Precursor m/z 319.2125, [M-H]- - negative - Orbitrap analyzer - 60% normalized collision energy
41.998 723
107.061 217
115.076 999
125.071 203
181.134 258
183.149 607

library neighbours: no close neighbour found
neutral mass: 320.2212
formula: C17H28N4O2
precursor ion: C17H27N4O2-
diagnostic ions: 41.998 = cyanate
smiles: Cc1n[nH]c(C)c1CC(=O)N1CCC(C(=O)NCC(C)C)CC1
